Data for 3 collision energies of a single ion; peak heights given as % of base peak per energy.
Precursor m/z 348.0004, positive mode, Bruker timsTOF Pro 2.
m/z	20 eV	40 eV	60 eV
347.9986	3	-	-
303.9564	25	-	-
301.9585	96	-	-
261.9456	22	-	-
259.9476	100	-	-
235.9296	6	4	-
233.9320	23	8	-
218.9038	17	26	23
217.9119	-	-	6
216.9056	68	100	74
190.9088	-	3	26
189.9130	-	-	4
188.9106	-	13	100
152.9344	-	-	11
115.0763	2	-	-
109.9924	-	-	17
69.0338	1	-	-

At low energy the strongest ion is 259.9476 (C9H8BrClNO+), but at high energy 188.9106 (C6H3BrCl+) outgrows it.
1. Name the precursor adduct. [M+H]+
2. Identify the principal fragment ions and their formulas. 301.9585 C11H10BrClNO2+, 259.9476 C9H8BrClNO+, 233.9320 C7H6BrClNO+, 216.9056 C7H3BrClO+, 188.9106 C6H3BrCl+, 152.9344 C6H2Br+, 109.9924 C6H3Cl+
3. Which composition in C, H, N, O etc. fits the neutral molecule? C13H15BrClNO3
4. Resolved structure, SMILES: CCOC(=O)CC(C)NC(=O)c1cccc(Br)c1Cl
